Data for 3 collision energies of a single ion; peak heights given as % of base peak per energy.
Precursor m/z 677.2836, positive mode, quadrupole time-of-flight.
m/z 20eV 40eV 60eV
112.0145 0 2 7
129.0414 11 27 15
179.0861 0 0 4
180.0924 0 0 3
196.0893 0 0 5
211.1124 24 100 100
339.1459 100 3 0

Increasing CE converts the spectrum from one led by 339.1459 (C18H19N4O3+) to one led by 211.1124 (C15H15O+).
Adduct:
[2M+H]+
Formula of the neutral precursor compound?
C18H18N4O3
SMILES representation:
COc1ccccc1-c1ccc(C(C)NC(=O)c2nc(=O)[nH][nH]2)cc1
Which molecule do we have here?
N-(1-{2'-methoxy-[1,1'-biphenyl]-4-yl}ethyl)-5-oxo-2,5-dihydro-1H-1,2,4-triazole-3-carboxamide
